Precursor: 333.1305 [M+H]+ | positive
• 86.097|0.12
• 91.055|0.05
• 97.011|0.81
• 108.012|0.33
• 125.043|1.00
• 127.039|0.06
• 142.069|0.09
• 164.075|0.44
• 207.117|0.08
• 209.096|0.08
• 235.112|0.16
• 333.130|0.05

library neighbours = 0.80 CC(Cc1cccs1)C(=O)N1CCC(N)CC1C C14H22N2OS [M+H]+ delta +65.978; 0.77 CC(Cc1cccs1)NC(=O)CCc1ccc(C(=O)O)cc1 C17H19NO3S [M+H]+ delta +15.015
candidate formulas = C14H24N2O3S2 (+1.2 ppm), C15H17FN6S (+3.9 ppm), C14H21FN2O4S (+7.9 ppm), C13H23ClF2O5 (+9.1 ppm); 70 CHNOPSFCl formulas within 10 ppm
formula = C14H24N2O3S2
rdbe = 4
smiles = O=S(C)(=O)NC(C(=O)NC(C)Cc1cccs1)C(C)CC
instrument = Bruker timsTOF Pro 2
collision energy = stepped 20/40/60 eV
ccs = 171.2
